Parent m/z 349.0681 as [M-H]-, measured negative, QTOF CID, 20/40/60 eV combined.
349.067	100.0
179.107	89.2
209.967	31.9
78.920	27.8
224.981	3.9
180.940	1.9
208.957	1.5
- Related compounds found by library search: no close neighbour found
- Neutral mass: 350.0742
- What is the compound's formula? C15H19BrN4O
- Identify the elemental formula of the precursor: C15H18BrN4O-
- Motif-indicating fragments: 78.920 = bromide
- Molecular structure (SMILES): Brc1cncc(CNc2nnc(CC3CCCCC3)o2)c1
